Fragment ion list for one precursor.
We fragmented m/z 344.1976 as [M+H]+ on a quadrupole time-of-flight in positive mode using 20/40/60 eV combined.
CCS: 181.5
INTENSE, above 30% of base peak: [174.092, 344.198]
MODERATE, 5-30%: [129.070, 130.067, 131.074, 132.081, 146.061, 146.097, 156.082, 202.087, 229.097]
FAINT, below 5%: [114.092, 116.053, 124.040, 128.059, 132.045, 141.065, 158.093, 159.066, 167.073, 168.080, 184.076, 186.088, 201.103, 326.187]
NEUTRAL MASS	343.1896
PRECURSOR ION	C19H26N3O3+
FORMULA	C19H25N3O3
RDBE	9
SMILES	CCc1ocnc1C(=O)Nc1cccc(CN2CCC(CO)CC2)c1
